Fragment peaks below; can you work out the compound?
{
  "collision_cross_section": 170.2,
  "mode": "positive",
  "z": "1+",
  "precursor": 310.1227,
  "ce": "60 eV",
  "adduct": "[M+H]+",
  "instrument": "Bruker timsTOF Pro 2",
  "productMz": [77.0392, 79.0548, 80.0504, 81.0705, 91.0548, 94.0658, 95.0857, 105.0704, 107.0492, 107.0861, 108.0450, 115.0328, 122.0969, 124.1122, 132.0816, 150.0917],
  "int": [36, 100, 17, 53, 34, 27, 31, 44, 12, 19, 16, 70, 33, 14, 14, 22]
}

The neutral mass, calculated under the [M+H]+ assumption, is 310.1227 - 1.0073 = 309.1154 Da.
Within 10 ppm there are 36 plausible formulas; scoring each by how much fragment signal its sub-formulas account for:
C9H14F3N7O2 -2.2 ppm, 100%
C14H19N3O3S +2.3 ppm, 100%
C10H18F2N5O2P -3.9 ppm, 100%
C8H20N7O2PS +5.6 ppm, 100%
Explained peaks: C14H19N3O3S ties C9H14F3N7O2. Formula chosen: C14H19N3O3S (+2.3 ppm, RDBE 7).
Fragment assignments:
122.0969 C8H12N+, loss of C6H8N2O3S
115.0328 C4H7N2S+, loss of C10H13NO3
105.0704 C8H9+, loss of C6H11N3O3S
91.0548 C7H7+, loss of C7H13N3O3S
81.0705 C6H9+, loss of C8H11N3O3S
79.0548 C6H7+, loss of C8H13N3O3S
77.0392 C6H5+, loss of C8H15N3O3S
Best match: CCc1nnsc1C(=O)N1C(C(=O)O)CC2CCCCC21 [C14H19N3O3S]
